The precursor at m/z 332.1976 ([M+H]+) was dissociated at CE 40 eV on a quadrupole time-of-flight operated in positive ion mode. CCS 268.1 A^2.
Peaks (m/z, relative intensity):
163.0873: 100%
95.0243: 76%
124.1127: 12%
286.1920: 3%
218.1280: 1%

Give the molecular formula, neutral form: C18H25N3O3. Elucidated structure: O=C(O)C1CC2CCCCC2N1C(=O)c1ccn(C2CCCC2)n1. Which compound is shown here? 1-(1-cyclopentyl-1H-pyrazole-3-carbonyl)-octahydro-1H-indole-2-carboxylic acid.
